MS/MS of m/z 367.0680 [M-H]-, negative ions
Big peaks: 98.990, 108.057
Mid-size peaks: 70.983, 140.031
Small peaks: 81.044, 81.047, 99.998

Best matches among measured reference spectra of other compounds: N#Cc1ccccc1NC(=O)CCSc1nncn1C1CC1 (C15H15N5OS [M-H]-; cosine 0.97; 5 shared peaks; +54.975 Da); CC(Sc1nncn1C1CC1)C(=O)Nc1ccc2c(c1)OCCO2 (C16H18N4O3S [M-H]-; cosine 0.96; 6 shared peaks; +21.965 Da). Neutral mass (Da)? 368.0755. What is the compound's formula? C15H14F2N4O3S. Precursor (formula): C15H13F2N4O3S-. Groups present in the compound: amide, imide, thioether, benzene ring. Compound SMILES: O=C(CSc1nncn1C1CC1)NC(=O)c1ccc(OC(F)F)cc1. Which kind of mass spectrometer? Bruker timsTOF Pro 2. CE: 60 eV. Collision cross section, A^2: 183.8.
